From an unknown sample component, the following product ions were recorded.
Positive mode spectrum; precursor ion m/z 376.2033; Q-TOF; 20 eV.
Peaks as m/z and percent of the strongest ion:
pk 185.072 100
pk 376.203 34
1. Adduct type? [M+H]+
2. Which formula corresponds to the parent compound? C23H25N3O2
3. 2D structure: Cc1ccn(-c2ccc(C(=O)N3CCC(COc4ccccc4)CC3)cc2)n1
